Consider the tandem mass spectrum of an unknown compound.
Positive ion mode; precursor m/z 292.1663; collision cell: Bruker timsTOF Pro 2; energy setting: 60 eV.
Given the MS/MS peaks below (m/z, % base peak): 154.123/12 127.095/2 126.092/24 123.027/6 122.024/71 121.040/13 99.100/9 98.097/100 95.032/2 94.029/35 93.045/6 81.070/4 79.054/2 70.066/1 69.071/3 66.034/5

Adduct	[M+H]+
Formula	C15H21N3O3
Groups	amide, lactam, phenol, pyridine
Smiles	O=C(NCCCN1CCCCCC1=O)c1cccnc1O
